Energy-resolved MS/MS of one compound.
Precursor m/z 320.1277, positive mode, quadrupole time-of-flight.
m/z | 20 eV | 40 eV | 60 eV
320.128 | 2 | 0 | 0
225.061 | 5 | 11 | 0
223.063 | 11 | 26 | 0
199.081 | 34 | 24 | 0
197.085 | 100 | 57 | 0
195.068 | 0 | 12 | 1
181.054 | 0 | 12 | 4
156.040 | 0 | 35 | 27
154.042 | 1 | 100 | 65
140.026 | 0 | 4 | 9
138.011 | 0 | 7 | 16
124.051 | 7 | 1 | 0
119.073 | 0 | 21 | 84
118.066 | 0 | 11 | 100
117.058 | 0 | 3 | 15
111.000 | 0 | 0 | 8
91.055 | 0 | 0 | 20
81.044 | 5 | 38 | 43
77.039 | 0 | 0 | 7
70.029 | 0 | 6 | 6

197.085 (C10H14ClN2+) rules the low-energy spectrum, and 118.066 (C8H8N+) rules the high-energy one.
{"adduct": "[M+H]+", "formula": "C15H18ClN5O", "name": "4-(2-chlorophenyl)-N-[(1H-pyrazol-3-yl)methyl]piperazine-1-carboxamide", "smiles": "O=C(NCc1cc[nH]n1)N1CCN(c2ccccc2Cl)CC1"}
